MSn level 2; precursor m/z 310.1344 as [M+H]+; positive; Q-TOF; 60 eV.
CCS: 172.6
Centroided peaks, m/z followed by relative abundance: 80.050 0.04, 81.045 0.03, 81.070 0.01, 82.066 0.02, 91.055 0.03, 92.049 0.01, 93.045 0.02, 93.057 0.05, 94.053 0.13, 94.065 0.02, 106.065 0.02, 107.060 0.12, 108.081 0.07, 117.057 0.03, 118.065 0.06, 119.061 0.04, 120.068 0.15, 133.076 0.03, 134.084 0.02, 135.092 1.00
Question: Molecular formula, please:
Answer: C13H19N5O2S
Question: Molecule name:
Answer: N-({5H,6H,7H,8H-imidazo[1,2-a]pyridin-2-yl}methyl)-N,1-dimethyl-1H-pyrazole-4-sulfonamide
Question: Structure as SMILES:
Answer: C1CCn2cc(CN(C)S(=O)(=O)c3cnn(C)c3)nc2C1
